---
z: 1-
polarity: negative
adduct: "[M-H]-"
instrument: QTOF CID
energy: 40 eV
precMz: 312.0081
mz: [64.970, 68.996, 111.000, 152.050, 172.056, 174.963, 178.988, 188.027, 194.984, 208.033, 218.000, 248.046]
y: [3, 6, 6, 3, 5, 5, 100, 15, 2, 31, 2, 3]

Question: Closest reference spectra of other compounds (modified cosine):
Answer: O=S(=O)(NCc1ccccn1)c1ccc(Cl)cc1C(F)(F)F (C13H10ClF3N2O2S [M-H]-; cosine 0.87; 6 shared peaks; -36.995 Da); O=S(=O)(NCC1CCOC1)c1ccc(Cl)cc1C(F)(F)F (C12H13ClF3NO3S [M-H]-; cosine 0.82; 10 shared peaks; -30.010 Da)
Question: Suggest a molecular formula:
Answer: C11H11ClF3NO2S
Question: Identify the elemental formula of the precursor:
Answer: C11H10ClF3NO2S-
Question: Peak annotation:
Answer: 178.988 C7H3ClF3-, 174.963 C6H4ClO2S-, 111.000 C6H4Cl-, 68.996 CF3-
Question: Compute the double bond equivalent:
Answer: 5
Question: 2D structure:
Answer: O=S(=O)(NCC1CC1)c1ccc(Cl)cc1C(F)(F)F
